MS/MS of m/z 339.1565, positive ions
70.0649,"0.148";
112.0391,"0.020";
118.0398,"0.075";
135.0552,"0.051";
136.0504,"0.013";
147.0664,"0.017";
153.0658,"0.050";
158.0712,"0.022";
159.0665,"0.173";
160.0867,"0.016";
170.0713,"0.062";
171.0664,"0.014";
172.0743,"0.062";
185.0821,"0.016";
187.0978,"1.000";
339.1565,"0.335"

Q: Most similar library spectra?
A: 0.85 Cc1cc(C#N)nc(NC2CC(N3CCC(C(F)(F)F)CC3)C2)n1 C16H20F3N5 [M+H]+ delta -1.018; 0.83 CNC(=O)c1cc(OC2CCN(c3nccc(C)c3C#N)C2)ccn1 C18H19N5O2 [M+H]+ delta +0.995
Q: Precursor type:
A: [M+H]+
Q: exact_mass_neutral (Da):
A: 338.1491
Q: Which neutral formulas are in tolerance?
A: C17H18N6O2 (+0.3 ppm), C19H21F3O2 (-0.4 ppm), C12H21F3N6S (-2.4 ppm), C12H19ClN10 (+2.8 ppm); 28 CHNOPSFCl formulas within 5 ppm
Q: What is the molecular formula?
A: C17H18N6O2
Q: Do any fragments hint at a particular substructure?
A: 70.0649 = pyrrolinium (proline/pyrrolidine immonium)
Q: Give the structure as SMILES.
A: CNC(=O)c1cc(OC2CCN(c3ncnc4[nH]ccc34)C2)ccn1
Q: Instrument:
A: Orbitrap ID-X
Q: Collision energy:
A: stepped or merged NCE 20/30/60
